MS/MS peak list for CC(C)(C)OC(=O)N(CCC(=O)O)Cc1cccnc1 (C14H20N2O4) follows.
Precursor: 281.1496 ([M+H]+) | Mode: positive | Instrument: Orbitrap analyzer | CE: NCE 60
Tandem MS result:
{42.034, 2} (C2H4N+)
{65.038, 8}
{67.054, 2}
{80.049, 24} (C5H6N+)
{84.044, 3} (C4H6NO+)
{92.049, 94} (C6H6N+)
{93.057, 5} (C6H7N+)
{94.065, 100} (C6H8N+)
{110.060, 4} (C6H8NO+)
{121.076, 9} (C7H9N2+)
